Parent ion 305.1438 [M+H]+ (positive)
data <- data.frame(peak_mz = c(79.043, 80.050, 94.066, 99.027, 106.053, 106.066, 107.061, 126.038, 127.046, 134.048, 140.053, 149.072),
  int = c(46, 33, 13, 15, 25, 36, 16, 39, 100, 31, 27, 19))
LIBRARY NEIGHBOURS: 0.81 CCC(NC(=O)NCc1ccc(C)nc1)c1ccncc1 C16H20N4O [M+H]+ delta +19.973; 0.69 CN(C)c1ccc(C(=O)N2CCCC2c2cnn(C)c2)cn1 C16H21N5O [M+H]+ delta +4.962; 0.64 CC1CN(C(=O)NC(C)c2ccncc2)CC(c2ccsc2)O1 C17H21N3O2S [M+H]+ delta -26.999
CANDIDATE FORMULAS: C15H20N4OS (+2.4 ppm), C14H25ClN2OS (-3.6 ppm), C14H24O5S (+6.8 ppm), C9H20ClF3N6 (-8.2 ppm), C15H17FN4O2 (+9.8 ppm); 32 CHNOPSFCl formulas within 10 ppm
FORMULA: C15H20N4OS
FRAGMENTS: 127.046 C6H9NS+; 126.038 C6H8NS+; 106.066 C7H8N+; 80.050 C5H6N+; 79.043 C5H5N+
SMILES: n1ccc(C(C)NC(=O)NCCc2sc(C)nc2C)cc1
NAME: 3-[2-(2,4-dimethyl-1,3-thiazol-5-yl)ethyl]-1-[1-(pyridin-4-yl)ethyl]urea
INSTRUMENT: Bruker timsTOF Pro 2
COLLISION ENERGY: 60 eV
CCS: 161.3
